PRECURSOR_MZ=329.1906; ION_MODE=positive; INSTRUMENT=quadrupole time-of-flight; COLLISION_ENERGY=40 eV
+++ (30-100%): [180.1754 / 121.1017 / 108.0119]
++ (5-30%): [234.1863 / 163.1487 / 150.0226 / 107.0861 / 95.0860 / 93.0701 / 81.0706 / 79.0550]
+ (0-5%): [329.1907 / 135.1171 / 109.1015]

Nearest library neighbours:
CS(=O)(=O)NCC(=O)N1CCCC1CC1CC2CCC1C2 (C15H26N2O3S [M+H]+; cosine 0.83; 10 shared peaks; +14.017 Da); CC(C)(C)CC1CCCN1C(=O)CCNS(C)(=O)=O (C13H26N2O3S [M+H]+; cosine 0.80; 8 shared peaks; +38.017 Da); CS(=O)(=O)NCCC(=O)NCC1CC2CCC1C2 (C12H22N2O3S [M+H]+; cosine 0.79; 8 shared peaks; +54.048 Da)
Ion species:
[M+H]+
Possible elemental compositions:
C21H25FO2 (-1.6 ppm), C16H28N2O3S (+3.8 ppm), C15H31Cl2FN2 (-4.6 ppm), C21H28OS (-8.4 ppm); 33 CHNOPSFCl formulas within 10 ppm
Formula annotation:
C16H28N2O3S
Write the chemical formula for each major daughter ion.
180.1754 C12H22N+; 163.1487 C12H19+; 121.1017 C9H13+; 108.0119 C2H6NO2S+; 81.0706 C6H9+
Substructures:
amide, sulfonamide, pyrrolidine
Compound:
N-{3-[2-({bicyclo[2.2.1]heptan-2-yl}methyl)pyrrolidin-1-yl]-3-oxopropyl}methanesulfonamide
Best-matching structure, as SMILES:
CS(=O)(=O)NCCC(=O)N1CCCC1CC1CC2CCC1C2
